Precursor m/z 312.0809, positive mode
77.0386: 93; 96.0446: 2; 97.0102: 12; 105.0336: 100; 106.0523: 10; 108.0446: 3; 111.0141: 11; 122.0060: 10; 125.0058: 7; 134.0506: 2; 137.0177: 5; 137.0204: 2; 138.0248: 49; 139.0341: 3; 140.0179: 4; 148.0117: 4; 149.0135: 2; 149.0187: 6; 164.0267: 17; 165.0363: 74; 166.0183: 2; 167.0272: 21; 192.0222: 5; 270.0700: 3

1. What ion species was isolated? [M+H]+
2. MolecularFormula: C16H13N3O2S
3. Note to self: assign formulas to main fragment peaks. 164.0267 C7H6N3S+; 105.0336 C7H5O+; 77.0386 C6H5+
4. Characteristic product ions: 105.0336 = benzoyl, 77.0386 = phenyl
5. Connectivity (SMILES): CC(=O)Nc1nc2ccc(NC(=O)c3ccccc3)cc2s1
6. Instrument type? Bruker timsTOF Pro 2
7. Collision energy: 60 eV
8. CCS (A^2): 177.0
